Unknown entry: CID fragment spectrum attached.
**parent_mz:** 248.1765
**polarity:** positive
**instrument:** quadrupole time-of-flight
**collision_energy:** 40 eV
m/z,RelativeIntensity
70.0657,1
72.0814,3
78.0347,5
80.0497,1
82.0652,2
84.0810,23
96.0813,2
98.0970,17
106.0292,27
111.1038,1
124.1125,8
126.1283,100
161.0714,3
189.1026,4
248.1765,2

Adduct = [M+H]+
Precursor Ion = C14H22N3O+
Fragments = 126.1283 C8H16N+; 124.1125 C8H14N+; 106.0292 C6H4NO+; 98.0970 C6H12N+; 84.0810 C5H10N+
Diagnostic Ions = 84.0810 = tetrahydropyridinium (piperidine type)
Formula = C14H21N3O
Smiles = C1CN(CCC)CCC1NC(=O)c1ccncc1
Name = N-(1-propylpiperidin-4-yl)pyridine-4-carboxamide
